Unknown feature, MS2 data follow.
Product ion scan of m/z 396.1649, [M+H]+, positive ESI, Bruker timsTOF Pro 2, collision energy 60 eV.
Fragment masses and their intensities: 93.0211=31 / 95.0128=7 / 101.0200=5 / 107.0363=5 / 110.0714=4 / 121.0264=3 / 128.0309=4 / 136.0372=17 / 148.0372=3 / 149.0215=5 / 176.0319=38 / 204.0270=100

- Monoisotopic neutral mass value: 395.1569
- Provide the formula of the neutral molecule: C18H20F3N5O2
- Rings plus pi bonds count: 10
- Compound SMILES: O=C(c1ccc(OCC(F)(F)F)nc1)N1CCC(c2nnc3n2CCC3)CC1
